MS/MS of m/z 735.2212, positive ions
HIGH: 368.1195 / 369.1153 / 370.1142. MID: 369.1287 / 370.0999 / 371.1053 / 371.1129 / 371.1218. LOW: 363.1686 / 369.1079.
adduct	[2M+H]+
formula	C20H18ClN3O2
smiles	O=C(Cn1ncc(=O)c2ccccc21)N1CCCC1c1cccc(Cl)c1
instrument	Bruker timsTOF Pro 2
collision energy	40 eV
ccs	268.1
